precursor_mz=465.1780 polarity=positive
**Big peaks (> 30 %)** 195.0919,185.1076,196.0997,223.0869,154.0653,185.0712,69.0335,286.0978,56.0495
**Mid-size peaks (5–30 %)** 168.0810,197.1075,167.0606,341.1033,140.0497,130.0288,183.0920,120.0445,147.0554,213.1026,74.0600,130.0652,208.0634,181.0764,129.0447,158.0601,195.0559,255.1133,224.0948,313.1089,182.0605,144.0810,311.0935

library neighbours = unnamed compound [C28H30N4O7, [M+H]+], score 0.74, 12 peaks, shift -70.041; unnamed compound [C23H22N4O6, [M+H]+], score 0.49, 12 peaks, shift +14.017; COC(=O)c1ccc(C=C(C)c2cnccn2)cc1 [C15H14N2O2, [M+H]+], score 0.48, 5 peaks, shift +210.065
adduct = [M+H]+
neutral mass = 464.1696
formula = C24H24N4O6
fragments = 286.0978 C18H12N3O+, 223.0869 C14H11N2O+, 196.0997 C13H12N2+, 195.0919 C13H11N2+, 185.1076 C12H13N2+, 185.0712 C11H9N2O+, 154.0653 C11H8N+, 69.0335 C4H5O+
class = Amino acids, peptides, and analogues
smiles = COC(=O)C(CC1(O)c2ccccc2N2C(=O)C(C)(C)N(O)C21)n1cnc2ccccc2c1=O
name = Tryptoquivaline R
instrument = Orbitrap ID-X
collision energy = NCE 60
